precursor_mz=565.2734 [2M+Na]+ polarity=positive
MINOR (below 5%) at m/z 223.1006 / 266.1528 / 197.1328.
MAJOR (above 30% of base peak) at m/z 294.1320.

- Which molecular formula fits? C13H21NO5
- Main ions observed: 294.1320 C13H21NNaO5+
- Which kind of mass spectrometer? Bruker timsTOF Pro 2
- CE: 60 eV
- CCS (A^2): 221.9
